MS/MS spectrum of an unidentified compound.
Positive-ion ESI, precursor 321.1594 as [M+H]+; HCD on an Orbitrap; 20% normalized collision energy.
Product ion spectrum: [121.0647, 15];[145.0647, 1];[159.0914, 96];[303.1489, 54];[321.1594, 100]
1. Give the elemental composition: C20H20N2O2
2. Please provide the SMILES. COc1ccc(CCC(=O)Nc2cccc3ccc(C)nc23)cc1
